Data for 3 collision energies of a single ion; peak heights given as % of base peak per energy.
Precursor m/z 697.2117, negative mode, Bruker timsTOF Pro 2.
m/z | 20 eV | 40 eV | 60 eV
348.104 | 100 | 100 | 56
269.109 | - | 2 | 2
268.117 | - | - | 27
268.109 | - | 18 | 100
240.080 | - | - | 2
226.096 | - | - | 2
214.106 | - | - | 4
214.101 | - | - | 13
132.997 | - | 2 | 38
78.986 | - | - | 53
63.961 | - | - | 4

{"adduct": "[2M-H]-", "fragments": "268.109 C15H14N3O2-; 132.997 C4H5O3S-; 78.986 CH3O2S-", "formula": "C16H19N3O4S", "smiles": "CCc1cc(=O)[nH]c(-c2cccc(NC(=O)CCS(C)(=O)=O)c2)n1"}
